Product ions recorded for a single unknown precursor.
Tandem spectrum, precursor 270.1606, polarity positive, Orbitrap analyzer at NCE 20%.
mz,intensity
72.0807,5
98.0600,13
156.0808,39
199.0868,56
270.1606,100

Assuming [M+H]+, subtracting the adduct gives 270.1606 - 1.0073 = 269.1533 Da for the neutral.
6 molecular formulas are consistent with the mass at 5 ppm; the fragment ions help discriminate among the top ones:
C8H21ClFN7 +0.8 ppm, 54%
C16H19N3O +1.9 ppm, 100%
C8H23N5O3S +4.3 ppm, 88%
Chosen: C16H19N3O. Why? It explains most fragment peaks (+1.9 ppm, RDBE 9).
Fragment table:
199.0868 C12H11N2O+, loss of pyrrolidine (C4H9N)
156.0808 C11H10N+, loss of C5H10N2O
98.0600 C5H8NO+, loss of C11H12N2
72.0807 C4H10N+, loss of C12H10N2O
Structural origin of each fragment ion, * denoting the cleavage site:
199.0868 *C(=O)NCCc1ccc2ncccc2c1
156.0808 *CCc1ccc2ncccc2c1
98.0600 *C(=O)N1CCCC1
72.0807 *N1CCCC1
Compound: O=C(NCCc1ccc2ncccc2c1)N1CCCC1; Formula: C16H19N3O
